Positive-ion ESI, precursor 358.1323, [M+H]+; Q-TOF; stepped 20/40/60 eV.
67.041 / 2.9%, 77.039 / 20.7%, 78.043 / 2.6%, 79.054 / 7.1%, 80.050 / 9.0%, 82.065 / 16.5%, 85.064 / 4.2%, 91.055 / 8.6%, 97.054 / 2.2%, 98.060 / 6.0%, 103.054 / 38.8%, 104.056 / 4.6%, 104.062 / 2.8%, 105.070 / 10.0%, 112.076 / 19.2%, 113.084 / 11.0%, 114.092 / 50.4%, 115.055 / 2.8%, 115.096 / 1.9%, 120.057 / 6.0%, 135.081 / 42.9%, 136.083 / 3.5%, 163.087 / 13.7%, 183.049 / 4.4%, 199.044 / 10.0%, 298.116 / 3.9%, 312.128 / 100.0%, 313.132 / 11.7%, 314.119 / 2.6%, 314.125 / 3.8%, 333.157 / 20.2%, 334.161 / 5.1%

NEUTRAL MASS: 357.1246
CANDIDATE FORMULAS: C16H23NO6S (+1.2 ppm), C13H24FNO7S (-2.0 ppm), C18H25Cl2NO2 (-3.4 ppm), C16H20FNO7 (+7.4 ppm), C16H21ClF5N (-9.1 ppm); 73 CHNOPSFCl formulas within 10 ppm
FORMULA: C16H23NO6S
FRAGMENTS: 312.128 C15H22NO4S+, 135.081 C9H11O+, 114.092 C6H12NO+, 103.054 C8H7+, 77.039 C6H5+
SMILES: COCCc1ccc(S(=O)(=O)N2CCCC2(COC)C(=O)O)cc1
